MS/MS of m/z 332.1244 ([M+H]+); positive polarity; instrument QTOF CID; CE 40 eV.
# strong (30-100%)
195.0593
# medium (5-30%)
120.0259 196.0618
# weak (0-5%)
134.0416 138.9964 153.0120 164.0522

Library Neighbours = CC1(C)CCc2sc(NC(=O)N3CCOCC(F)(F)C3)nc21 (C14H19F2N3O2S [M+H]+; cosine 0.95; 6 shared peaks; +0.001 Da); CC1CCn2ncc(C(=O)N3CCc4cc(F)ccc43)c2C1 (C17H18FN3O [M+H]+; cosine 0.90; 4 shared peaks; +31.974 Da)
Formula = C14H19F2N3O2S
Fragments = 153.0120 C6H5N2OS+; 120.0259 C4H4F2NO+
Smiles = CC1CCc2nc(NC(=O)N3CCOCC(F)(F)C3)sc2C1
Name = 6,6-difluoro-N-(6-methyl-4,5,6,7-tetrahydro-1,3-benzothiazol-2-yl)-1,4-oxazepane-4-carboxamide
